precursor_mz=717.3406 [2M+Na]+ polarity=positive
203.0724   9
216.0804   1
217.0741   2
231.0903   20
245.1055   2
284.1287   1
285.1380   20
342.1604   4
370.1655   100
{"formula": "C17H22FN5O2", "fragments": "370.1655 C17H22FN5NaO2+, 231.0903 C11H13FN2NaO+", "groups": "amide; alcohol; tertiary amine; benzene ring; pyrrolidine; aryl fluoride", "smiles": "CN(Cc1ccc(F)cc1)C(=O)CN1CCC(O)(Cn2ccnn2)C1", "instrument": "Bruker timsTOF Pro 2", "collision_energy": "60 eV", "ccs": "251.9"}
